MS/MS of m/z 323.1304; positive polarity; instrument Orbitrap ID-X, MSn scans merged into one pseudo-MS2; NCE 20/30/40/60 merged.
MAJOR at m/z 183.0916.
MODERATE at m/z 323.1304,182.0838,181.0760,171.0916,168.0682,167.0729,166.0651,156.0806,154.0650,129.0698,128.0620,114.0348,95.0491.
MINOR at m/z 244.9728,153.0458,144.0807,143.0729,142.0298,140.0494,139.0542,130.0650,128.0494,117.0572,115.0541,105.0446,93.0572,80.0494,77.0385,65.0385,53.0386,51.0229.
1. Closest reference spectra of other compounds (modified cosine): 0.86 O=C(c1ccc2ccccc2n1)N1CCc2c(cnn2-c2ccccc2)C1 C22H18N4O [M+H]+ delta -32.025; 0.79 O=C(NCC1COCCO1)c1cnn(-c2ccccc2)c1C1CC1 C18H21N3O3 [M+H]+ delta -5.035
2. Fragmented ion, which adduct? [M+H]+
3. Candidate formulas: C18H15FN4O (+0.4 ppm), C10H22N6O2S2 (-4.5 ppm), C17H19FO5 (+4.6 ppm); 25 CHNOPSFCl formulas within 5 ppm
4. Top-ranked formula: C18H15FN4O
5. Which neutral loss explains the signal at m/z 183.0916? C6H5FN2O
6. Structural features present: amide; benzene ring; pyridine; pyrazole; aryl fluoride
7. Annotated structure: O=C(c1ccc(F)cn1)N1CCc2c(cnn2-c2ccccc2)C1
